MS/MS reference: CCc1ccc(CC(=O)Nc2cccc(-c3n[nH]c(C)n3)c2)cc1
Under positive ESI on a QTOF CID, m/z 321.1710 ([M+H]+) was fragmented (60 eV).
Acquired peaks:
91.055(1.00),119.086(0.76)
175.098(0.37),117.070(0.35)
147.080(0.33),119.061(0.33)
104.062(0.33),92.052(0.27)
103.055(0.21),134.072(0.18)
107.061(0.17),77.040(0.16)
174.091(0.13),118.053(0.11)
115.055(0.09),117.045(0.07)
